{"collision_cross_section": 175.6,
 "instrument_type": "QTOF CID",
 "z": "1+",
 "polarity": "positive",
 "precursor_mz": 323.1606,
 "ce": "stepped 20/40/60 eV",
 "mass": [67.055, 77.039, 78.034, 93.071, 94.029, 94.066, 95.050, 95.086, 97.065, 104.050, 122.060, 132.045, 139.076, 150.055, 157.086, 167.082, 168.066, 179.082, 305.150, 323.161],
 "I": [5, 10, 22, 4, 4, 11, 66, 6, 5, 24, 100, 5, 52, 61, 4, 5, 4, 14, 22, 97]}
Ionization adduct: [M+H]+. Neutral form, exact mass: 322.1529. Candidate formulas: C16H22N2O5 (+1.4 ppm), C17H23FN2OS (+5.6 ppm), C12H23F5N2S (+9.7 ppm); 38 CHNOPSFCl formulas within 10 ppm. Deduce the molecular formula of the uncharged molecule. C16H22N2O5. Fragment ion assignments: 150.055 C8H8NO2+; 139.076 C8H11O2+; 122.060 C7H8NO+; 104.050 C7H6N+; 95.050 C6H7O+. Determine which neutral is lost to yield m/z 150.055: C8H15NO3. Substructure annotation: carboxylic acid; amide; pyridine. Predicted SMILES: CCOc1cccnc1C(=O)NCC(C(=O)O)C1CCOCC1.
